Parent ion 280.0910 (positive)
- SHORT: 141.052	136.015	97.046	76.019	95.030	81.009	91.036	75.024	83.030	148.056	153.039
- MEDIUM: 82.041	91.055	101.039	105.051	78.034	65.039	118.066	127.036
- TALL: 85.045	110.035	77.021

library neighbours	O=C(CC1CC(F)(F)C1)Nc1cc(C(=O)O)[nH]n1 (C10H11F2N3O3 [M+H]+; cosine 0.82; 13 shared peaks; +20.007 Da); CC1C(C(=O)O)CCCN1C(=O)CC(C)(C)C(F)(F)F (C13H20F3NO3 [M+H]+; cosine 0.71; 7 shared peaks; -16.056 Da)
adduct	[M+H]+
candidate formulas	C10H12F3N3O3 (+2.3 ppm), C5H16ClF2N7S (-2.6 ppm), C8H17F3NO4P (-3.6 ppm); 29 CHNOPSFCl formulas within 10 ppm
formula	C10H12F3N3O3
fragments	110.035 C4H4N3O+; 105.051 C5H7F2+; 85.045 C5H6F+; 82.041 C3H4N3+; 78.034 C5H4N+; 77.021 C3H3F2+
groups	carboxylic acid; amide; pyrazole; trifluoromethyl
smiles	CC(C)(CC(=O)Nc1cc(C(=O)O)[nH]n1)C(F)(F)F
instrument	Bruker timsTOF Pro 2
collision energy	60 eV
ccs	160.8
